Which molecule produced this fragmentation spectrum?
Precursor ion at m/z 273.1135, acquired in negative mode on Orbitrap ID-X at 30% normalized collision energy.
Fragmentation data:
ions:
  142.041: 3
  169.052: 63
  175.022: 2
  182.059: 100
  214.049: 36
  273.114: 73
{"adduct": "[M-H]-", "formula": "C17H14N4", "name": "Senexin A", "smiles": "N#Cc1ccc2ncnc(NCCc3ccccc3)c2c1"}
